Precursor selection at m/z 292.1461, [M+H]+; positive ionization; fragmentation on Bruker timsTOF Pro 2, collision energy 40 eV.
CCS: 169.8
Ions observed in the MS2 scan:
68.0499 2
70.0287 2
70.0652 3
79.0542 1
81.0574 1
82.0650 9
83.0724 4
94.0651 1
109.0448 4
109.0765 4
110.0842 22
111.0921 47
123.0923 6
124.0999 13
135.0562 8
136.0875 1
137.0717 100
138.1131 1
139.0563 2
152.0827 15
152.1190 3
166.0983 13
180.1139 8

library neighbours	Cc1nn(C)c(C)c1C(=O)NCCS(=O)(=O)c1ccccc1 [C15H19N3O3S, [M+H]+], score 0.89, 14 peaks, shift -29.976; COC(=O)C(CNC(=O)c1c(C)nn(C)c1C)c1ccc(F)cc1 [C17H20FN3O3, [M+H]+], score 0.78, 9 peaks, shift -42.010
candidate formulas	C15H18FN3O2 (+1.8 ppm), C13H23FNO3P (-3.9 ppm), C10H19ClFN7 (+4.7 ppm), C9H20F3N3O4 (-6.1 ppm); 18 CHNOPSFCl formulas within 10 ppm
formula	C15H18FN3O2
rdbe	8
smiles	Cc1nn(C)c(C)c1C(=O)NCCOc1cccc(F)c1
